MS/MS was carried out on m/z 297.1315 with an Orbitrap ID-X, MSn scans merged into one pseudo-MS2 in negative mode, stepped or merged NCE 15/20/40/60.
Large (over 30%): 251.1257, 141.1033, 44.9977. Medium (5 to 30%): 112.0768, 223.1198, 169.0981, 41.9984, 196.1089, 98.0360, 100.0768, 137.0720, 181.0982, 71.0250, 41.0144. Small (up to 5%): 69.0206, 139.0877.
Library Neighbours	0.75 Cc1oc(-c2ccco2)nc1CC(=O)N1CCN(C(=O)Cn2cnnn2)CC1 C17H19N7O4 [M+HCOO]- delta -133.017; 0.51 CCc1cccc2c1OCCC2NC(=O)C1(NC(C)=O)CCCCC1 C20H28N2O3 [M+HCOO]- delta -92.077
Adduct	[M+HCOO]-
Neutral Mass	252.1335
Candidate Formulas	C10H16N6O2 (-0.7 ppm), C12H19F3O2 (-1.7 ppm), C15H18F2O (+2.9 ppm), C9H20N2O6 (+4.6 ppm); 5 CHNOPSFCl formulas within 5 ppm
Formula	C10H16N6O2
Neutral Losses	CH2O2 (formic acid from the adduct) to 251.1257
Diagnostic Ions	41.9984 = cyanate
Smiles	C(C)(C)C1C(=O)NCCN1C(=O)Cn1cnnn1
Name	3-(propan-2-yl)-4-[2-(1H-1,2,3,4-tetrazol-1-yl)acetyl]piperazin-2-one
